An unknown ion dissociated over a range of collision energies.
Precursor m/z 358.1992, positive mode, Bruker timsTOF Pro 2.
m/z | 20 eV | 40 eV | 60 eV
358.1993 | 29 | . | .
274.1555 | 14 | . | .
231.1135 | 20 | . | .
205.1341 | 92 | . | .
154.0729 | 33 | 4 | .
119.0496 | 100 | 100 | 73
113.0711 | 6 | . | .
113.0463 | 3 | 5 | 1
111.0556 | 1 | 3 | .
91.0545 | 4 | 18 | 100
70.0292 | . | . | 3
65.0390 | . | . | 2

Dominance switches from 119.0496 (C8H7O+) to 91.0545 (C7H7+) across the collision energy range.
Adduct	[M+H]+
Formula	C17H23N7O2
Smiles	Cc1ccc(C(=O)N2CCN(C(=O)NC(C)c3nnnn3C)CC2)cc1
